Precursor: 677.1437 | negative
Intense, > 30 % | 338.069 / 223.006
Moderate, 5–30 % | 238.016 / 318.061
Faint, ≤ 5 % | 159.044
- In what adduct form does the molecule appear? [2M-H]-
- Which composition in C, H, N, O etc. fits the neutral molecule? C13H16F3NO4S
- MS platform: Bruker timsTOF Pro 2
- CE: stepped 20/40/60 eV
- CCS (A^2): 233.3
